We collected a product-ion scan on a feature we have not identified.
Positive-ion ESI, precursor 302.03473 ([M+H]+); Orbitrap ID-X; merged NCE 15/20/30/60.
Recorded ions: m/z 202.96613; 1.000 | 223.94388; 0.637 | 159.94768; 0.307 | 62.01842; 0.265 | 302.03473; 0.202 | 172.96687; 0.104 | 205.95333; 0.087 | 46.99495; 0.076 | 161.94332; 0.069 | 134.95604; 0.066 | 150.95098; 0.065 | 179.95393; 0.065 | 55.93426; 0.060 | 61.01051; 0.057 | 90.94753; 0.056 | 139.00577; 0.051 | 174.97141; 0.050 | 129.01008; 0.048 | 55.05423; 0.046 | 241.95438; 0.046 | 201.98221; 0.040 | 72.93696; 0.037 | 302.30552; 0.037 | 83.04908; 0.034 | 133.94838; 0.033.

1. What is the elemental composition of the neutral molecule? C13H13Cl2NO3
2. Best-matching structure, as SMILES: COc1cc(Cl)c(Cl)cc1C(=O)N1C2COCC1C2
